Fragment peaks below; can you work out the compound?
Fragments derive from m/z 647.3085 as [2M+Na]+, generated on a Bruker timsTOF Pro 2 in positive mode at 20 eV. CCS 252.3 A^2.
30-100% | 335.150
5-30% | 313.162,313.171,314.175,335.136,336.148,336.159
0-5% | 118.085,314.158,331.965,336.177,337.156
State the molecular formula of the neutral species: C17H20N4O2. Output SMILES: c12ccc(C)cn1c(=O)c(C(=O)N1CCC3CCC(C1)N3)cn2. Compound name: 3-{3,9-diazabicyclo[4.2.1]nonane-3-carbonyl}-7-methyl-4H-pyrido[1,2-a]pyrimidin-4-one.
